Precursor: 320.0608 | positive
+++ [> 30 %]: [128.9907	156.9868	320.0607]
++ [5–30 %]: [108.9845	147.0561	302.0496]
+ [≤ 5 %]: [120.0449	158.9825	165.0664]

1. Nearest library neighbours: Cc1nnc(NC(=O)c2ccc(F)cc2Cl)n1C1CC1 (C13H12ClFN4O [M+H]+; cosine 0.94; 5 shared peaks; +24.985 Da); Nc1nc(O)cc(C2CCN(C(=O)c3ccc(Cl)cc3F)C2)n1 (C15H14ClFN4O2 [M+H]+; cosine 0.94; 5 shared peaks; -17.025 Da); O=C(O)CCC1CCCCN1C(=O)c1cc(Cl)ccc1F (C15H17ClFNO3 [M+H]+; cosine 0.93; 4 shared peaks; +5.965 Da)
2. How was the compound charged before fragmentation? [M+H]+
3. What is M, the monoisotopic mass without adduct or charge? 319.0524
4. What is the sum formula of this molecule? C15H11ClFN3O2
5. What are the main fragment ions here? 302.0496 C15H10ClFN3O+; 156.9868 C7H3ClFO+; 128.9907 C6H3ClF+
6. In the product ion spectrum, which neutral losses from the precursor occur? H2O (water) to 302.0496
7. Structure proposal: Cc1oc2ncnc(NC(=O)c3ccc(F)cc3Cl)c2c1C
8. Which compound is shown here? 2-chloro-N-{5,6-dimethylfuro[2,3-d]pyrimidin-4-yl}-4-fluorobenzamide
9. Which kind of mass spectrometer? Bruker timsTOF Pro 2
10. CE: 20/40/60 eV combined
